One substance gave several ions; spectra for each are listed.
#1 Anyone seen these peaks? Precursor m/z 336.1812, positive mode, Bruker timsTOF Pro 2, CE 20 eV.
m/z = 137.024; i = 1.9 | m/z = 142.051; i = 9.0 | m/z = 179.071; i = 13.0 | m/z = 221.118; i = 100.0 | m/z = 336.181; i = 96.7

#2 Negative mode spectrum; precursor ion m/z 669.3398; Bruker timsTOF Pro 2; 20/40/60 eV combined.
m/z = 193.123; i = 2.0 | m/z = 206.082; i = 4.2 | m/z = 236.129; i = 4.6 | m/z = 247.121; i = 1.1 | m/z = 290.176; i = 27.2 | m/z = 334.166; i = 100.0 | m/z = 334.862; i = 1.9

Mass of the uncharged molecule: 335.1739 from 336.1812 as [M+H]+; 335.1735 from 669.3398 as [2M-H]-.
Question: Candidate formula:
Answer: C18H25NO5
Question: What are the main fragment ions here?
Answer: from the [M+H]+ precursor, 221.118 C13H17O3+, 179.071 C10H11O3+, 142.051 C6H8NO3+
Question: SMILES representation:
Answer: CCCOc1ccc(C(=O)N2CCC(C(=O)O)C2)cc1OCCC
